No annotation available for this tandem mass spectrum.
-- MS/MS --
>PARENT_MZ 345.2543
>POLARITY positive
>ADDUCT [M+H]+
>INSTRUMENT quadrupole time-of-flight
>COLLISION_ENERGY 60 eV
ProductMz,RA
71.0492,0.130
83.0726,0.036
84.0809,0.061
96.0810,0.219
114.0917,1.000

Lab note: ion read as [M+H]+, so M = 345.2543 - 1.0073 = 344.2470 Da.
Accurate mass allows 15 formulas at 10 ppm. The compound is C21H32N2O2 (+1.9 ppm, 7 rings plus double bonds).
Top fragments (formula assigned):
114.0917 C6H12NO+, loss of C15H21NO
96.0810 C6H10N+, loss of C15H23NO2
84.0809 C5H10N+, loss of C16H23NO2; tetrahydropyridinium (piperidine type)
83.0726 C5H9N+, loss of C16H24NO2
71.0492 C4H7O+, loss of C17H26N2O
Which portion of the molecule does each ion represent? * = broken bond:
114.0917 *CN1CCC(CO)C1
Matched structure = 2-[3-(hydroxymethyl)pyrrolidin-1-yl]-1-{4-[2-(4-methylphenyl)ethyl]piperidin-1-yl}ethan-1-one, C21H32N2O2, c1cc(C)ccc1CCC1CCN(C(=O)CN2CCC(CO)C2)CC1
